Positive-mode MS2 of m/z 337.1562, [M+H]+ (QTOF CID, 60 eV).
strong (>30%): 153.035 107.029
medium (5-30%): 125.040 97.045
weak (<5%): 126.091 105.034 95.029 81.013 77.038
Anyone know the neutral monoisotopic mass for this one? 336.1485
Identify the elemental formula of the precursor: C17H22FN2O4+
For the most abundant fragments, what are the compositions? 153.035 C8H6FO2+, 125.040 C7H6FO+, 107.029 C7H4F+, 97.045 C6H6F+, 77.038 C6H5+
Which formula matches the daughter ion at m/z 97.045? C6H6F+
Which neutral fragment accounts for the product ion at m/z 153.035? C9H16N2O2
Any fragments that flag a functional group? 105.034 = benzoyl, 77.038 = phenyl
Formula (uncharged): C17H21FN2O4
Sum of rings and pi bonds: 8
What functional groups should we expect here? amide, alcohol, benzene ring, pyrrolidine, aryl fluoride
Which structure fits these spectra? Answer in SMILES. CNC(=O)C12CCOCC1CN(C(=O)c1ccc(CO)c(F)c1)C2
What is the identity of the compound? (3aR,7aR)-2-[3-fluoro-4-(hydroxymethyl)benzoyl]-N-methyl-octahydropyrano[3,4-c]pyrrole-7a-carboxamide
